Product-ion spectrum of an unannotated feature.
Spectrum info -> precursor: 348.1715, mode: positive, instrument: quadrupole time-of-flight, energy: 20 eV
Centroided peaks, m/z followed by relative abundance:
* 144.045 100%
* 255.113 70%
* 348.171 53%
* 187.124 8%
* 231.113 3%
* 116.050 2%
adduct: [M+H]+
neutral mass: 347.1634
fragments: 255.113 C15H15N2O2+, 187.124 C12H15N2+, 144.045 C9H6NO+
formula: C21H21N3O2
rdbe: 13
smiles: O=C(Nc1ccccc1)C1CCCN(C(=O)c2cc3ccccn3c2)C1
